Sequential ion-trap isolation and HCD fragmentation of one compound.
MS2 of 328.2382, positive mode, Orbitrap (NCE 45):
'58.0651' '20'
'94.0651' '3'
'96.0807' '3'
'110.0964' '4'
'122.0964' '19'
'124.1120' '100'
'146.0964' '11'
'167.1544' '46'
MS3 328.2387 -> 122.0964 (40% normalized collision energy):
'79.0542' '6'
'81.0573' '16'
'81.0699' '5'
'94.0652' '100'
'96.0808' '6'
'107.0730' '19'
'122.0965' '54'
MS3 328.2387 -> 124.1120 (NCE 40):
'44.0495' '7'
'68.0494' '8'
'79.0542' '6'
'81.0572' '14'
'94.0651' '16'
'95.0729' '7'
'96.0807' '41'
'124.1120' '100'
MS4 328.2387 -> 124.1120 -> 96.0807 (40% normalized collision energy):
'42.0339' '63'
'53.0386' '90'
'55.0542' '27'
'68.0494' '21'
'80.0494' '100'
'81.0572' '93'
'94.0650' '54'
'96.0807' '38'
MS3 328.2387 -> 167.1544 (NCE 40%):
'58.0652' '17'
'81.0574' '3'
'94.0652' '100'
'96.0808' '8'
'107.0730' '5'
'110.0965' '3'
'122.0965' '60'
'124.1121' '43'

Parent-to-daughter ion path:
C20H30N3O+ -(C12H18N2O)-> C8H12N+
C20H30N3O+ -(C12H16N2O)-> C8H14N+ -(C2H4)-> C6H10N+
C20H30N3O+ -(C10H11NO)-> C10H19N2+
Question: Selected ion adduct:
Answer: [M+H]+
Question: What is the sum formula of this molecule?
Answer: C20H29N3O
Question: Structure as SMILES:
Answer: CN1CCCC2(CCN(CC(=O)Nc3ccc4c(c3)CCC4)C2)C1
